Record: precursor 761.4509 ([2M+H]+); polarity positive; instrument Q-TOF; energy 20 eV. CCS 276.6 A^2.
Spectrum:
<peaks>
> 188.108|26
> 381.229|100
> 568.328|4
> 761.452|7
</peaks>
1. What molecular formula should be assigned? C22H28N4O2
2. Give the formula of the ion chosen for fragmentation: C44H57N8O4+
3. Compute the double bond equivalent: 11
4. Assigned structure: CC(NC(=O)N1CCC(n2cccc2)CC1)c1ccc(N2CCCC2=O)cc1
5. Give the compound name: N-{1-[4-(2-oxopyrrolidin-1-yl)phenyl]ethyl}-4-(1H-pyrrol-1-yl)piperidine-1-carboxamide
